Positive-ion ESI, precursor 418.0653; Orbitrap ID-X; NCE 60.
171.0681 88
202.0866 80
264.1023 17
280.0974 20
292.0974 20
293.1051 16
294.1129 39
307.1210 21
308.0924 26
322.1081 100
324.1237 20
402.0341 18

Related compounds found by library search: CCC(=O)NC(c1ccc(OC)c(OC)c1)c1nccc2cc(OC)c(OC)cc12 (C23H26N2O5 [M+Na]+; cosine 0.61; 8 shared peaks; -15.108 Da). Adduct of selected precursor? [M+H]+. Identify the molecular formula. C20H20BrNO4. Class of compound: Organoheterocyclic compounds > Isoquinolines and derivatives > Benzylisoquinolines. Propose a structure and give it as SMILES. O(C)c1cc2ccnc(Cc3cc(OC)c(OC)cc3Br)c2cc1OC.
